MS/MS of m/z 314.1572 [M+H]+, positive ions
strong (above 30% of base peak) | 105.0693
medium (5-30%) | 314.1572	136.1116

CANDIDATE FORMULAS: C19H23NOS (-0.4 ppm), C16H21F2NO3 (+3.1 ppm), C10H23N3O8 (+4.5 ppm); 13 CHNOPSFCl formulas within 5 ppm
FORMULA: C19H23NOS
SMILES: Cc1cc(C)c(NC(=O)CSCc2ccccc2C)c(C)c1
INSTRUMENT: Orbitrap ID-X
COLLISION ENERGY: NCE 15%
